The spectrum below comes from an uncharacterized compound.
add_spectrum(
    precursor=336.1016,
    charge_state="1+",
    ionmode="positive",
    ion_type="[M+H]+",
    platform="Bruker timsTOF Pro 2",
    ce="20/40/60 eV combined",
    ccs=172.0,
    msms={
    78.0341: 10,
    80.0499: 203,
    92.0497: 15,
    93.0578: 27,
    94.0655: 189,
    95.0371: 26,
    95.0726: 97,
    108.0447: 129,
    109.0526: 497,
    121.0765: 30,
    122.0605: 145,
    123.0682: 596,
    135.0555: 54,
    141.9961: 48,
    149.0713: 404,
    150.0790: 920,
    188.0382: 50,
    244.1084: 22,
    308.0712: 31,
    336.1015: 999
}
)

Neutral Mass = 335.0940
Precursor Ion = C15H18N3O4S+
Fragments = 150.0790 C8H10N2O+; 149.0713 C8H9N2O+; 123.0682 C7H9NO+; 109.0526 C6H7NO+; 80.0499 C5H6N+
Formula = C15H17N3O4S
Rdbe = 9
Groups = sulfonamide; pyridine
Smiles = n1cc(C)cc2c1OCCN2S(=O)(=O)c1cnccc1OCC
